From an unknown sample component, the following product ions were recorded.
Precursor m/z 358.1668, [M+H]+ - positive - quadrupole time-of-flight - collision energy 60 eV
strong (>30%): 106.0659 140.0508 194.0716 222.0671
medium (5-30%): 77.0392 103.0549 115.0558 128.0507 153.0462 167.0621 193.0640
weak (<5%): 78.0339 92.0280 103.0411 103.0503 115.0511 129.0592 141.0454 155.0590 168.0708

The [M+H]+ assignment implies a neutral mass of 358.1668 - 1.0073 = 357.1595 Da.
Formula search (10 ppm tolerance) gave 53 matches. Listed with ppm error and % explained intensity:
C21H19N5O +1.6 ppm, 98%
C18H20FN5O2 -1.6 ppm, 100%
C19H24N3O2P -3.1 ppm, 99%
Rather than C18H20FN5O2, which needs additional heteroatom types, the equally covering C21H19N5O is selected (+1.6 ppm, RDBE 15).
How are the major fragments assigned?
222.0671 C13H8N3O+, loss of C8H12N2
194.0716 C12H8N3+, loss of C9H12N2O
106.0659 C7H8N+, loss of C14H12N4O
77.0392 C6H5+, loss of C15H15N5O; phenyl
Substructures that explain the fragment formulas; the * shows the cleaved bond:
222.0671 *C(=O)c1cnn2c(-c3ccccc3)ccnc12
194.0716 *c1cnn2c(-c3ccccc3)ccnc12
106.0659 *CCc1ccncc1
77.0392 *c1ccccc1
Pretty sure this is CN(CCc1ccncc1)C(=O)c1cnn2c(-c3ccccc3)ccnc12 - formula checks out as C21H19N5O.
